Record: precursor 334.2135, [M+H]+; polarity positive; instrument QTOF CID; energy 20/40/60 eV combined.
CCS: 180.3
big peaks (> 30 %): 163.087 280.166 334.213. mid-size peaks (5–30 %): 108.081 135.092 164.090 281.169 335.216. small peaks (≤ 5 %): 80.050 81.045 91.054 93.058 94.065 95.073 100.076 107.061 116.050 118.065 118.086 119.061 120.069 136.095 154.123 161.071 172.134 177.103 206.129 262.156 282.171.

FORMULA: C18H27N3O3
SMILES: O=C(c1n[nH]c2c1CCCCC2)N1CCOC(COCC2CC2)C1
